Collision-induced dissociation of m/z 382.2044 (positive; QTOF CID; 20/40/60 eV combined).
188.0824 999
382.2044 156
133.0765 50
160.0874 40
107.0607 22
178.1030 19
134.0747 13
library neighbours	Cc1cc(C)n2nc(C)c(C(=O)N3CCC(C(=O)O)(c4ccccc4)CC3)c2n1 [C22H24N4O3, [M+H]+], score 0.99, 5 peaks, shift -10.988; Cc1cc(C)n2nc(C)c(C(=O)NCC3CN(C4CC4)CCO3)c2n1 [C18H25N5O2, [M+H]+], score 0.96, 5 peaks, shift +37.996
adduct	[M+H]+
formula	C21H24FN5O
fragments	188.0824 C10H10N3O+; 160.0874 C9H10N3+
name	N-[1-(3-fluorophenyl)piperidin-4-yl]-2,5,7-trimethylpyrazolo[1,5-a]pyrimidine-3-carboxamide
smiles	Cc1cc(C)n2nc(C)c(C(=O)NC3CCN(c4cccc(F)c4)CC3)c2n1
